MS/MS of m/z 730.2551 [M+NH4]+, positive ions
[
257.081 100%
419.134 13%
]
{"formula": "C32H40O18", "fragments": "419.134 C21H23O9+, 257.081 C15H13O4+", "class": "Flavonoid glycosides", "name": "Glucoquiritin apioside", "smiles": "c1(OC2OC(CO)C(O)C(O)C2O)ccc2c(c1)OC(c1ccc(OC3OC(CO)C(O)C(O)C3OC3OCC(O)(CO)C3O)cc1)CC2=O", "reported_from": "Glycyrrhiza uralensis, Glycyrrhiza inflata", "instrument": "Orbitrap ID-X", "collision_energy": "20% (normalized)"}
